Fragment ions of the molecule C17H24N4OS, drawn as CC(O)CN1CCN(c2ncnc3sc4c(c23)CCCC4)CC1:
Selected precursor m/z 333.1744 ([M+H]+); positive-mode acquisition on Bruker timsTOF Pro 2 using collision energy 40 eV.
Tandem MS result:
m/z 204.060 : 13% C10H10N3S+, 230.075 : 4% C12H12N3S+, 232.091 : 100% C12H14N3S+, 258.107 : 14% C14H16N3S+, 333.176 : 3% C17H25N4OS+
